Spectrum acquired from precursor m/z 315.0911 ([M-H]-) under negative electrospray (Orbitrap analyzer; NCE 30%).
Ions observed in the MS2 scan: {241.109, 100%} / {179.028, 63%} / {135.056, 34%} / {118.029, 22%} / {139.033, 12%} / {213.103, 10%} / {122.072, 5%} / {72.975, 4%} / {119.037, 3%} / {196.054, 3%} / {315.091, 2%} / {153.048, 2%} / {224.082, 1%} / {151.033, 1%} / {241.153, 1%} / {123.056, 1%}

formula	C15H16N4O2S
smiles	Cc1cc(C)nc(SCC(=O)NN=Cc2cccc(O)c2)n1
name	2-[(4,6-dimethyl-2-pyrimidinyl)sulfanyl]-N'-(3-hydroxybenzylidene)acetohydrazide
